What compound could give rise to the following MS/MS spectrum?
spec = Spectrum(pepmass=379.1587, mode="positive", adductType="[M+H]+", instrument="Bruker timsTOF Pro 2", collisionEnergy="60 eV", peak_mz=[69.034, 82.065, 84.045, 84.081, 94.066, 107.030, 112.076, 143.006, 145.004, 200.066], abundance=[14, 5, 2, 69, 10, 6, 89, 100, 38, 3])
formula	C20H24ClFN2O2
groups	amide; benzene ring; piperidine; aryl fluoride; aryl chloride
smiles	O=C(C1CC1)N1CCC(C(=O)N(Cc2c(F)cccc2Cl)C2CC2)CC1
